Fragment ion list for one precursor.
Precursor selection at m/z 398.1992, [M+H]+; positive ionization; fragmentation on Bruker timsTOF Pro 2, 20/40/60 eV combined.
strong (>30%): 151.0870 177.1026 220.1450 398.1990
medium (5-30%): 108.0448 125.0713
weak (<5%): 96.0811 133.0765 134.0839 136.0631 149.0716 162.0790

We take [M+H]+, so the intact neutral weighs 398.1992 - 1.0073 = 397.1919 Da.
Taking C21H24FN5O2 from the 67 candidates at 10 ppm (+1.3 ppm error, RDBE 12).
Product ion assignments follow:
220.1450 C12H18N3O+, loss of C9H7FN2O
177.1026 C10H13N2O+, loss of C11H12FN3O
151.0870 C8H11N2O+, loss of C13H14FN3O
133.0765 C8H9N2+, loss of C13H16FN3O2
125.0713 C6H9N2O+, loss of C15H16FN3O
108.0448 C6H6NO+, loss of C15H19FN4O
Fragment-to-structure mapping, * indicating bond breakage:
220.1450 *C(C)N1CCN(c2cc(OC)ccn2)CC1
177.1026 *CCN(CC*)c1cc(OC)ccn1
125.0713 *N(*)c1cc(OC)ccn1
108.0448 *c1cc(OC)ccn1
Compound: 1-{1-[3-(4-fluoro-3-methylphenyl)-1,2,4-oxadiazol-5-yl]ethyl}-4-(4-methoxypyridin-2-yl)piperazine. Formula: C21H24FN5O2. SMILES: COc1ccnc(N2CCN(C(C)c3nc(-c4ccc(F)c(C)c4)no3)CC2)c1.
